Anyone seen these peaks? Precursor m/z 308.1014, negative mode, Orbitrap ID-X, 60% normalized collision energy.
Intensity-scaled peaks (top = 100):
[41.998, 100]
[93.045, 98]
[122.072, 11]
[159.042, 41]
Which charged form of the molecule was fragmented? [M-H]-
Give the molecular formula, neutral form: C15H14F3N3O
What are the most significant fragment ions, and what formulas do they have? 122.072 C6H8N3-, 93.045 C5H5N2-, 41.998 CNO-
Equivalents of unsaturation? 9
Annotated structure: O=C(Cc1cccc(C(F)(F)F)c1)N1CCc2nc[nH]c2C1
Compound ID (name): 1-{1H,4H,5H,6H,7H-IMIDAZO[4,5-C]PYRIDIN-5-YL}-2-[3-(TRIFLUOROMETHYL)PHENYL]ETHAN-1-ONE
